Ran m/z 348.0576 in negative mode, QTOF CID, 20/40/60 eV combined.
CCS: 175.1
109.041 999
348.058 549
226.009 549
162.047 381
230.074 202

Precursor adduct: [M-H]-. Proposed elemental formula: C14H12FN5O3S. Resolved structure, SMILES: O=S(=O)(Cc1noc(C2CC2)n1)c1nnc(-c2ccccc2F)[nH]1.
